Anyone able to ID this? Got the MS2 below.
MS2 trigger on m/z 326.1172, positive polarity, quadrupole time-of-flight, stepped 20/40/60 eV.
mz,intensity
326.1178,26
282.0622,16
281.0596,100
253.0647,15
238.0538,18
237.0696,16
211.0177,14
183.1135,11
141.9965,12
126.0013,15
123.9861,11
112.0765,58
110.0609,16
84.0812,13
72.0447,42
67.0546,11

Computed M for [M+H]+: 326.1172 - 1.0073 = 325.1099
Note: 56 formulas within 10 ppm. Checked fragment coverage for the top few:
C14H19N3O4S +0.9 ppm, 96%
C12H21F2N3OS2 +1.6 ppm, 82%
C9H20ClN7O2S +3.5 ppm, 93%
C11H17F2N3O6 +4.3 ppm, 86%
Top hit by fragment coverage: C14H19N3O4S [+0.9 ppm, RDBE 7]
Here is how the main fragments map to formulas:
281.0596 C12H13N2O4S+, loss of dimethylamine or ethylamine (C2H7N)
253.0647 C11H13N2O3S+, loss of C3H7NO
238.0538 C11H12NO3S+, loss of C3H8N2O
237.0696 C11H13N2O2S+, loss of C3H7NO2
126.0013 C5H4NOS+, loss of C9H16N2O3
112.0765 C6H10NO+, loss of C8H10N2O3S
110.0609 C6H8NO+, loss of C8H12N2O3S
84.0812 C5H10N+, loss of C9H10N2O4S; tetrahydropyridinium (piperidine type)
72.0447 C3H6NO+, loss of C11H14N2O3S
Explained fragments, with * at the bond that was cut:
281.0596 *C(=O)N1CCC(C(=O)Nc2cc(C(=O)O)cs2)CC1
253.0647 *N1CCC(C(=O)Nc2cc(C(=O)O)cs2)CC1
238.0538 *CCC(CC*)C(=O)Nc1cc(C(=O)O)cs1
84.0812 *C1CCN(*)CC1
Answer: 5-[1-(dimethylcarbamoyl)piperidine-4-amido]thiophene-3-carboxylic acid; C14H19N3O4S; CN(C)C(=O)N1CCC(C(=O)Nc2cc(C(=O)O)cs2)CC1
